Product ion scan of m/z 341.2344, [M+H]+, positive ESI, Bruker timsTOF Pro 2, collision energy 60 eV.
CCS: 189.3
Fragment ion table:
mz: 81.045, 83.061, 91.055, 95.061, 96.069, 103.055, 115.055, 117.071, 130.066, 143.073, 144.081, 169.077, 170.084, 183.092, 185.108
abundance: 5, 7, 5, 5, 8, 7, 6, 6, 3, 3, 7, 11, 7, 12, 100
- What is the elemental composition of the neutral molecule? C20H28N4O
- Exam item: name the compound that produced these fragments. 2,2,3,3-tetramethyl-N-[2-(1-methyl-1H-imidazol-2-yl)-1-phenylethyl]azetidine-1-carboxamide
- 2D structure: Cn1ccnc1CC(NC(=O)N1CC(C)(C)C1(C)C)c1ccccc1
